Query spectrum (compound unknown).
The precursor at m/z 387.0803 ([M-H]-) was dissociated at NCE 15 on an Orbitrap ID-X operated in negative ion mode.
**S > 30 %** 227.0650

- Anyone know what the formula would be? C22H16N2O3S
- Connectivity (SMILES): O=C1c2ccccc2C2(O)N(c3ccccc3)C(=S)N(c3ccccc3)C12O
